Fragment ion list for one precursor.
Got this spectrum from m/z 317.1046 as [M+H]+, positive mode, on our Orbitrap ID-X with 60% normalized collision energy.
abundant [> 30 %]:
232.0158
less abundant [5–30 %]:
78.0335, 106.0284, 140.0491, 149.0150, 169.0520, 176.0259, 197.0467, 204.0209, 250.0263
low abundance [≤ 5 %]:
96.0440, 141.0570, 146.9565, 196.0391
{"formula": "C17H17ClN2O2", "smiles": "O=C(c1cccnc1Oc1ccccc1Cl)N1CCCCC1", "name": "2-(2-chlorophenoxy)-3-(1-piperidinylcarbonyl)pyridine"}
